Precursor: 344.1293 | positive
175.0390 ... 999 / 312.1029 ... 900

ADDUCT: [M+H]+
FORMULA: C19H18FNO4
FRAGMENTS: 312.1029 C18H15FNO3+; 175.0390 C10H7O3+
RDBE: 11
GROUPS: amide, methoxy, benzene ring, furan, aryl fluoride
SMILES: o1c(C(=O)NCC(OC)c2cccc(F)c2)cc2cccc(OC)c12
INSTRUMENT: Orbitrap ID-X
COLLISION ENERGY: NCE 20%
